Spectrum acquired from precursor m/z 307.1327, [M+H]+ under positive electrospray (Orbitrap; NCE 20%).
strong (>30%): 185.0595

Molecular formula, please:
C20H18O3
Assign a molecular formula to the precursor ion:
C20H19O3+
Tentative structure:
COc1cc2ccccc2cc1C(=O)Oc1ccc(C)c(C)c1
So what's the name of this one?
3,4-dimethylphenyl 3-methoxy-2-naphthoate
